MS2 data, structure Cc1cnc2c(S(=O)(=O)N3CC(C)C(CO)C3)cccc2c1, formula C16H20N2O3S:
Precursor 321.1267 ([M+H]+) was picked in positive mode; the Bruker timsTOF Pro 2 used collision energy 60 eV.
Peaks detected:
162.039:3 | 160.077:2 | 144.080:3 | 142.066:29 | 141.058:6 | 140.050:5 | 116.050:7 | 115.055:100 | 96.082:3 | 89.039:5
